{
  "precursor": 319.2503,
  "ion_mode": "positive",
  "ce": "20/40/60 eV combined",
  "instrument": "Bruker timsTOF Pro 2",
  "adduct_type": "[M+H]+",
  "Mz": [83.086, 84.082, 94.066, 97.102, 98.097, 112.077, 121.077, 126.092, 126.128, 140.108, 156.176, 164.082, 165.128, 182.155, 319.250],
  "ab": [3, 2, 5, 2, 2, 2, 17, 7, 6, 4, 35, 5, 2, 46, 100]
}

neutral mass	318.2420
precursor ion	C18H31N4O+
fragments	182.155 C11H20NO+; 156.176 C10H22N+; 121.077 C7H9N2+
formula	C18H30N4O
rdbe	6
groups	urea; pyrazole
smiles	CCC1(CC)CCCN(C(=O)NC2CCc3[nH]ncc3C2)CC1
